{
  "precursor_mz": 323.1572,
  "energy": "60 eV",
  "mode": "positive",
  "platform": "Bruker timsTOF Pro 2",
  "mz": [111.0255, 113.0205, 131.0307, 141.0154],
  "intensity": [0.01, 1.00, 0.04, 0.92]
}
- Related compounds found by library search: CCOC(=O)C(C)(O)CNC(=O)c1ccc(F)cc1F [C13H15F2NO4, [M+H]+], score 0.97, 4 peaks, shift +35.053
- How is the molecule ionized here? [M+H]+
- Empirical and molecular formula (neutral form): C17H20F2N2O2
- Major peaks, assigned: 141.0154 C7H3F2O+, 113.0205 C6H3F2+
- Anyone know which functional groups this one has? amide, benzene ring, piperidine, aryl fluoride
- SMILES: C1CCC(C(=O)NCC2CC2)CN1C(=O)c1cc(F)cc(F)c1
- Structure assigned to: N-(cyclopropylmethyl)-1-(3,5-difluorobenzoyl)piperidine-3-carboxamide
